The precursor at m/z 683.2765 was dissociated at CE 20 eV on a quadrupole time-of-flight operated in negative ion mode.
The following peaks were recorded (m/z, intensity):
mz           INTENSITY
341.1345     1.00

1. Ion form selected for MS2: [2M-H]-
2. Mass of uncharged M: 342.1416
3. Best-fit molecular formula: C14H17F3N6O
4. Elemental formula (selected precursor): C28H33F6N12O2-
